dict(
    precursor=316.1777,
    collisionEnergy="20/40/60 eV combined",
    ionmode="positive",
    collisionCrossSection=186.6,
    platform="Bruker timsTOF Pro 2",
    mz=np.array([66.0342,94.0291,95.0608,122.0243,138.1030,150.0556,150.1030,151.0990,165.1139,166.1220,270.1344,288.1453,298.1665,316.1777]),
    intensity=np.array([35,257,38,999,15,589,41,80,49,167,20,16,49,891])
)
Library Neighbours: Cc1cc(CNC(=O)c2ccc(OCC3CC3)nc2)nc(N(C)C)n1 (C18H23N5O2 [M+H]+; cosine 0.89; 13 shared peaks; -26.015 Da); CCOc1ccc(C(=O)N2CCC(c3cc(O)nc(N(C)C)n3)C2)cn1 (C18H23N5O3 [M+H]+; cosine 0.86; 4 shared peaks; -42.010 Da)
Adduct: [M+H]+
Formula: C16H21N5O2
Precursor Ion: C16H22N5O2+
Groups: amide; pyridine; pyrimidine
Name: N-{[2-(dimethylamino)-6-methylpyrimidin-4-yl]methyl}-6-ethoxypyridine-3-carboxamide
Smiles: CCOc1ccc(C(=O)NCc2cc(C)nc(N(C)C)n2)cn1
